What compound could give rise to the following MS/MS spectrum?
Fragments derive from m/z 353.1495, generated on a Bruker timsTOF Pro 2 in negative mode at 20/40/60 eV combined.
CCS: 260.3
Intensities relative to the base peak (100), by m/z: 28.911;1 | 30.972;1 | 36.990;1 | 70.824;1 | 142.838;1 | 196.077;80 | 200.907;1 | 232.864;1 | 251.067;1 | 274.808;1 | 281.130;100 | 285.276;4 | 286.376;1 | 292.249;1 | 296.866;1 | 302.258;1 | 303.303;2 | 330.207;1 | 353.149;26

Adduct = [M-H]-
Formula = C20H22N2O4
Groups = carboxylic acid, amide, benzene ring, pyridine
Smiles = CC(C)N(CCC(=O)O)C(=O)c1cncc(-c2ccc3c(c2)CCO3)c1
